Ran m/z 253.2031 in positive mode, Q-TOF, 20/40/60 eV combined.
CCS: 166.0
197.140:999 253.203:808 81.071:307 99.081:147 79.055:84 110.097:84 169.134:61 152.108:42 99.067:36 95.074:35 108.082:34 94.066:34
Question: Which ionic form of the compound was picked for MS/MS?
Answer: [M+H]+
Question: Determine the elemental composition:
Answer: C13H24N4O
Question: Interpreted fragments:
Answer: 197.140 C9H17N4O+, 110.097 C7H12N+, 108.082 C7H10N+, 99.081 C6H11O+, 99.067 C3H7N4+, 95.074 C6H9N+, 81.071 C6H9+, 79.055 C6H7+
Question: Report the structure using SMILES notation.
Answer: CC(C)(C)n1cc(CNC2CCCOCC2)nn1
